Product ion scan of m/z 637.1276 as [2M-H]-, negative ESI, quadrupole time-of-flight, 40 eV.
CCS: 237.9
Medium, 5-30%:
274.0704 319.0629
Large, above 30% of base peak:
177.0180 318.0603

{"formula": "C16H14FNO3S", "rdbe": "10", "name": "1-[5-(4-fluorophenyl)thiophene-2-carbonyl]pyrrolidine-3-carboxylic acid", "smiles": "O=C(O)C1CCN(C(=O)c2ccc(-c3ccc(F)cc3)s2)C1"}
